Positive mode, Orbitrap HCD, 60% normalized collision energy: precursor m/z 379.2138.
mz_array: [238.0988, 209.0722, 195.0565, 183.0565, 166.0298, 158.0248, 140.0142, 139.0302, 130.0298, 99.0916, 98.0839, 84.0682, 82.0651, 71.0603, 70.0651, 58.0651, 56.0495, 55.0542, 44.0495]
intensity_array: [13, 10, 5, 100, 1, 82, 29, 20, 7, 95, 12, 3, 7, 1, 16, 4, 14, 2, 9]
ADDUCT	[M+H]+
NEUTRAL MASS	378.2067
FORMULA	C19H27FN4O3
FRAGMENTS	238.0988 C11H13FN3O2+, 183.0565 C8H8FN2O2+, 140.0142 C6H3FNO2+, 139.0302 C6H4FN2O+, 99.0916 C5H11N2+, 98.0839 C5H10N2+, 70.0651 C4H8N+, 56.0495 C3H6N+
GROUPS	amide; tertiary amine; pyridine; piperazine; aryl fluoride
SMILES	CC1CCC(NC(=O)CN2CCN(C(=O)c3cc(F)c[nH]c3=O)CC2)CC1
